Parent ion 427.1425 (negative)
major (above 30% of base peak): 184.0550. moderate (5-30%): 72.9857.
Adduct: [M-H]-
Neutral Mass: 428.1494
Formula: C19H23F3N4O2S
Fragments: 184.0550 C7H10N3OS-
Name: 3-[5-(oxan-4-yl)-1,3,4-thiadiazol-2-yl]-1-{1-[3-(trifluoromethyl)phenyl]butyl}urea
Smiles: C1COCCC1c1nnc(NC(=O)NC(CCC)c2cccc(C(F)(F)F)c2)s1
Instrument: Bruker timsTOF Pro 2
Collision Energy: 40 eV
Ccs: 220.0
